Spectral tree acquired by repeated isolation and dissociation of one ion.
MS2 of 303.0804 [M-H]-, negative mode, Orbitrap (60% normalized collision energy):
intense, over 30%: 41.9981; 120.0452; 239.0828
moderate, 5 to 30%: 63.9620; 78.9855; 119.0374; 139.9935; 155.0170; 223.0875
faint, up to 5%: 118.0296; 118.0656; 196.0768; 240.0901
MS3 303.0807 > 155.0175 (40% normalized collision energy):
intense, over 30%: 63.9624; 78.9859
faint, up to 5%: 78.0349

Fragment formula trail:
C15H15N2O3S- -(C8H8N2O)-> C7H7O2S-
- What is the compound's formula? C15H16N2O3S
- What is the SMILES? CS(=O)(=O)c1ccc(NCc2ccc(C(N)=O)cc2)cc1
